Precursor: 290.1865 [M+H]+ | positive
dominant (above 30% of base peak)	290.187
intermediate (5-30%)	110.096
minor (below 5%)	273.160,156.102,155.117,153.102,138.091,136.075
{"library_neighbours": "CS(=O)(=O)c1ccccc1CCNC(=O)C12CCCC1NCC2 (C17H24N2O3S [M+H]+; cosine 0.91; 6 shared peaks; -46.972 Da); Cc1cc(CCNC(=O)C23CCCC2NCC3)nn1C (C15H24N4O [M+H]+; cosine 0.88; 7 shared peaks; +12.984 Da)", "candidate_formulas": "C16H23N3O2 (+0.7 ppm), C9H23N9S (-1.7 ppm), C13H24FN3O3 (-3.3 ppm), C11H24ClN7 (+3.6 ppm)", "formula": "C16H23N3O2", "fragments": "136.075 C8H10NO+, 110.096 C7H12N+", "groups": "amide; methoxy; secondary amine; pyridine; pyrrolidine", "smiles": "COc1cc(CCNC(=O)C23CCCC2NCC3)ccn1", "instrument": "Orbitrap ID-X", "collision_energy": "NCE 20"}
